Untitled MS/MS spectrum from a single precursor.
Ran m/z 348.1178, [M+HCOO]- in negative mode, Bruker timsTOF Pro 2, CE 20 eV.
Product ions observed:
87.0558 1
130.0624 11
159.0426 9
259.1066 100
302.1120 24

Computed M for [M+HCOO]-: 348.1178 - 44.9982 = 303.1196
Taking C13H16F3N3O2 from the 32 candidates at 10 ppm (+0.4 ppm error, RDBE 6).
Going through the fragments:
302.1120 C13H15F3N3O2-, loss of formic acid from the adduct (CH2O2)
259.1066 C12H14F3N2O-, loss of C2H3NO3
159.0426 C8H6F3-, loss of C6H11N3O4
130.0624 C4H8N3O2-, loss of C10H9F3O2
The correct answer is 2-(carbamoylamino)-N-{2-[4-(trifluoromethyl)phenyl]ethyl}propanamide, C13H16F3N3O2, SMILES CC(NC(N)=O)C(=O)NCCc1ccc(C(F)(F)F)cc1.
